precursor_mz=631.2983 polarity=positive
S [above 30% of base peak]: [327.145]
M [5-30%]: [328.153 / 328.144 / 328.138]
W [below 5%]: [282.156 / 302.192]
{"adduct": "[2M+Na]+", "formula": "C15H20N4O3", "instrument": "Bruker timsTOF Pro 2", "collision_energy": "40 eV", "ccs": "255.2"}
